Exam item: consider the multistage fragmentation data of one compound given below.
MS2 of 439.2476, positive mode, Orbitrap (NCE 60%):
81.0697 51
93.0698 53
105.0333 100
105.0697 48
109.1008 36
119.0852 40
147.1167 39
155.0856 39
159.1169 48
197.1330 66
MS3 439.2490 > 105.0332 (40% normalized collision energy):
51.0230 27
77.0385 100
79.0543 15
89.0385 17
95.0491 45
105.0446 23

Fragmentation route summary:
C27H35O5+ -(C20H30O4)-> C7H5O+
Adduct: [M+H-H2O]+
Formula: C27H36O6
Np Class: Terpenoids / Diterpenoids / Labdane diterpenoids
Smiles: C(=O)(O)C1(C)CCCC2(C)C(CCC(C)=CCO)C(=C)C(O)C(OC(=O)c3ccccc3)C12
